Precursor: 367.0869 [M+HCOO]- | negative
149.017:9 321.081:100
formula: C17H14N4OS
fragments: 321.081 C17H13N4OS-; 149.017 C7H5N2S-
smiles: N#Cc1cccc(C(=O)NCCn2ccc(-c3cccs3)n2)c1
instrument: Orbitrap ID-X
collision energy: 15% (normalized)
